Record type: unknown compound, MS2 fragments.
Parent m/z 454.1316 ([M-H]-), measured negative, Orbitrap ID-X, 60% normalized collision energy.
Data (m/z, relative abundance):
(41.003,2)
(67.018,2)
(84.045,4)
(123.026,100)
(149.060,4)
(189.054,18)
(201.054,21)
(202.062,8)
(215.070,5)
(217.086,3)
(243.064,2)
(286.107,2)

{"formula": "C24H25NO6S", "smiles": "c12ccc(O)c(C)c1oc(=O)c(CCC(=O)NC(CSCc1ccccc1)C(=O)O)c2C", "name": "EiM07-29140"}
